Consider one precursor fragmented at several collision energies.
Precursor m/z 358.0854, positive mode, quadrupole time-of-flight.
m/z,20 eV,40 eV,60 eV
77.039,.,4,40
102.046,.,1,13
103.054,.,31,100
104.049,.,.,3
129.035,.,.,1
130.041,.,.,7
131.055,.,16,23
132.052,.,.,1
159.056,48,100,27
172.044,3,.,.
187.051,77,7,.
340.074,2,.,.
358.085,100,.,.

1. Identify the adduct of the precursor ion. [M+H]+
2. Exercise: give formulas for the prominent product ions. 187.051 C10H7N2O2+; 159.056 C9H7N2O+; 77.039 C6H5+
3. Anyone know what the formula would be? C17H15N3O4S
4. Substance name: N-(4-methanesulfonylphenyl)-2-(4-oxo-3,4-dihydrophthalazin-1-yl)acetamide
5. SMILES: CS(=O)(=O)c1ccc(NC(=O)Cc2n[nH]c(=O)c3ccccc23)cc1
